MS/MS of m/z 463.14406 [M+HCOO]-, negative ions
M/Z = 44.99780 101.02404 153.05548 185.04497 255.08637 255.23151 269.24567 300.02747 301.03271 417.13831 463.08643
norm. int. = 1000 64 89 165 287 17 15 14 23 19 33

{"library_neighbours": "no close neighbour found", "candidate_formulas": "C21H24FN2O4P (+0.2 ppm), C13H27ClN4O9 (-1.9 ppm), C12H27FN6O5S2 (-2.3 ppm), C18H26O11 (-4.0 ppm), C13H23N8O6P (-4.7 ppm); 91 CHNOPSFCl formulas within 5 ppm", "formula": "C18H26O11", "np_class": "Terpenoids / Monoterpenoids / Secoiridoid monoterpenoids", "name": "oleoside dimethyl ester", "smiles": "CC=C1C(OC2OC(CO)C(O)C(O)C2O)OC=C(C(=O)OC)C1CC(=O)OC", "reported_from": "Fraxinus excelsior, Ligustrum lucidum, Olea europaea, Jasminum polyanthum, among others", "instrument": "Orbitrap ID-X", "collision_energy": "20% (normalized)"}
